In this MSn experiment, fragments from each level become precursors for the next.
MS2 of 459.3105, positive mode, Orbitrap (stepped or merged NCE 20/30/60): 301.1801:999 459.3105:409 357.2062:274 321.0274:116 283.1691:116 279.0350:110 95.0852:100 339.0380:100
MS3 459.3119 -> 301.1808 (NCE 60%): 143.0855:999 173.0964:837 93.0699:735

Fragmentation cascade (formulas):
C28H43O5+ -(C9H18O2)-> C19H25O3+
Question: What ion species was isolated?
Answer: [M+H-H2O]+
Question: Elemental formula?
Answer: C28H44O6
Question: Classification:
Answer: Steroids and steroid derivatives / Bile acids, alcohols and derivatives
Question: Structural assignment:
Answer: O=C1C=C2C(CCC3(C)C(C(C)(O)C(O)CC(=C)C(C)C)CCC23O)C2(C)CC(O)C(O)CC12
Question: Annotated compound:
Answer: Ergosta-7,24(28)-dien-6-one, 2,3,14,20,22-pentahydroxy-, (2beta,3beta,5beta,22R)-
